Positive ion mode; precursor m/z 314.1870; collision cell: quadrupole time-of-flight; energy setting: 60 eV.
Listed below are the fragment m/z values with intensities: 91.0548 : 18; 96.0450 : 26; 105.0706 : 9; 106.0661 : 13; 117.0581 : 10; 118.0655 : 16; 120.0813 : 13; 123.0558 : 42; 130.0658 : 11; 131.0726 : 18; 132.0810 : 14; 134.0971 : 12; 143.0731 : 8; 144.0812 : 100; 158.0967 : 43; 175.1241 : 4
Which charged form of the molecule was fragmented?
[M+H]+
Formula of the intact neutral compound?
C18H23N3O2
Q: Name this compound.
1-(3-ethyl-1-methyl-2,3,4,5-tetrahydro-1H-1,4-benzodiazepin-4-yl)-2-(5-methyl-1,2-oxazol-3-yl)ethan-1-one
What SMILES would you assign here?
C1C(CC)N(C(=O)Cc2cc(C)on2)Cc2ccccc2N1C
